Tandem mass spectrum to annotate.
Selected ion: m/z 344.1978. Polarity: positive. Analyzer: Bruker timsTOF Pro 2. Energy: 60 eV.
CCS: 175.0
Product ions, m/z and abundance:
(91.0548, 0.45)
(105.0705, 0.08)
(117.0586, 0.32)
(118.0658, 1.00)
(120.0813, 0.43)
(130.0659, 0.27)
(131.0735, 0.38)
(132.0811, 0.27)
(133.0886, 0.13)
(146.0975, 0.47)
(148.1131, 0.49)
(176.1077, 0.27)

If [M+H]+ is correct, the neutral compound is 344.1978 - 1.0073 = 343.1905 Da.
Mass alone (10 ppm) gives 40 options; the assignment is C19H25N3O3, error +2.7 ppm, RDBE 9.
Interpretation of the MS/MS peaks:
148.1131 C10H14N+, loss of C9H12N2O3
146.0975 C10H12N+, loss of C9H14N2O3
131.0735 C9H9N+, loss of C10H17N2O3
120.0813 C8H10N+, loss of C11H16N2O3
118.0658 C8H8N+, loss of C11H18N2O3
117.0586 C8H7N+, loss of C11H19N2O3
91.0548 C7H7+, loss of C12H19N3O3; benzyl/tropylium
Fragmentation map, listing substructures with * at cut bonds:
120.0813 *c1ccccc1CN(*)C
118.0658 *c1ccccc1CN(*)C
117.0586 *c1ccccc1CN(*)C
91.0548 *Cc1ccccc1*
So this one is 2-(3,5-dimethyl-1,2-oxazol-4-yl)-N-methyl-N-{[2-(morpholin-4-yl)phenyl]methyl}acetamide, C19H25N3O3, with SMILES Cc1noc(C)c1CC(=O)N(C)Cc1ccccc1N1CCOCC1.
